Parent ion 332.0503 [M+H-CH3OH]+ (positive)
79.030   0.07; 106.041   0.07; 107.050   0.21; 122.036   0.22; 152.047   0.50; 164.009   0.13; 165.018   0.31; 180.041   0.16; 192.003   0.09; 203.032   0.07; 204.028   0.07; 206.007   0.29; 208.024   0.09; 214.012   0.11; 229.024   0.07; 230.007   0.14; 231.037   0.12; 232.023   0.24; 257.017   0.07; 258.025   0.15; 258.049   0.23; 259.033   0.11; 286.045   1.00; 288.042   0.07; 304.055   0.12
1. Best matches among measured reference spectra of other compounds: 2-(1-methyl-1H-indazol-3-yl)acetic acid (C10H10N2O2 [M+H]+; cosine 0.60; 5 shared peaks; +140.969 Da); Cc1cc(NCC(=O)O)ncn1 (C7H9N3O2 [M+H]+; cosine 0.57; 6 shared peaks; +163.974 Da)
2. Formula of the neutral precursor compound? C16H14FN3O4S
3. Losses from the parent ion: CH2O2 (formic acid (or H2O + CO)) to 286.045
4. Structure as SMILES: COCc1c(C(=O)Nc2ccn(CC(=O)O)n2)sc2cccc(F)c12
5. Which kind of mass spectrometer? Bruker timsTOF Pro 2
6. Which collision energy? 40 eV
7. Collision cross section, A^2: 166.8
